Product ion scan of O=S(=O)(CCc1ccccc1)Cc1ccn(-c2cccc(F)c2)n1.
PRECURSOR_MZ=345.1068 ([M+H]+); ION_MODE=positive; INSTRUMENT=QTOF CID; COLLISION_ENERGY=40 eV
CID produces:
s [over 30%]	175.067 [C10H8FN2+]
m [5 to 30%]	134.041, 135.048, 148.056
